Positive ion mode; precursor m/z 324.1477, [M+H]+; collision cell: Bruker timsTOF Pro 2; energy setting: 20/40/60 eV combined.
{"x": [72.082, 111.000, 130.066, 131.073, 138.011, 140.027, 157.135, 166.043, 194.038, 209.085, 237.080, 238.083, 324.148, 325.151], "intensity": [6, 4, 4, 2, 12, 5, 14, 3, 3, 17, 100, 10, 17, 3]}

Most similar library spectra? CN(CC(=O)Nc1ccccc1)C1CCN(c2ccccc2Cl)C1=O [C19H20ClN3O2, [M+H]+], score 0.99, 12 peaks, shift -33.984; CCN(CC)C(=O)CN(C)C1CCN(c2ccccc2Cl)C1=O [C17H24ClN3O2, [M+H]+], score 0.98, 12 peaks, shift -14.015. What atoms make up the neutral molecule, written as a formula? C16H22ClN3O2. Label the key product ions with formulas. 237.080 C12H14ClN2O+; 209.085 C11H14ClN2+; 157.135 C8H17N2O+; 140.027 C7H7ClN+; 138.011 C7H5ClN+; 130.066 C9H8N+; 111.000 C6H4Cl+; 72.082 C4H10N+. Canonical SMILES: CC(C)NC(=O)CN(C)C1CCN(c2ccccc2Cl)C1=O.
